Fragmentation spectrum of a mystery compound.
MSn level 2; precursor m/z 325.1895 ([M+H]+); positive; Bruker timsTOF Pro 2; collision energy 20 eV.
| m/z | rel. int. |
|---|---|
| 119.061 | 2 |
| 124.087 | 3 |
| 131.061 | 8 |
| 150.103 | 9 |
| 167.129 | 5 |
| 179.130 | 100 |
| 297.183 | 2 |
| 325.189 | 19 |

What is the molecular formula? C16H20N8. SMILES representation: CCc1nc2n(n1)CC(NCc1nnnn1-c1ccccc1)CC2.
